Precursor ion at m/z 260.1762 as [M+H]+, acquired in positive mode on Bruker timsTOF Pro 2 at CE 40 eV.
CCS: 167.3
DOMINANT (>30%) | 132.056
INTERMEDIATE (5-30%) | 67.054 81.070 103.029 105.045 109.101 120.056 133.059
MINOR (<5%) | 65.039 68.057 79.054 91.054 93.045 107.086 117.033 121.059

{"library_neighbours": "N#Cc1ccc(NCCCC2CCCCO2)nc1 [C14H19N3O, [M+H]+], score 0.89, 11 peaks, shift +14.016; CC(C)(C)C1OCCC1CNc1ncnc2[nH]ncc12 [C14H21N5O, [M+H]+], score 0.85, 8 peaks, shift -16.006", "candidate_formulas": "C15H21N3O (+1.8 ppm), C12H22FN3O2 (-2.6 ppm), C8H18FN9 (+7.7 ppm); 6 CHNOPSFCl formulas within 10 ppm", "formula": "C15H21N3O", "fragments": "132.056 C7H6N3+, 120.056 C6H6N3+, 67.054 C5H7+", "groups": "methoxy, nitrile, pyridine", "smiles": "COCCC1(CNc2ccc(C#N)nc2)CCCC1"}
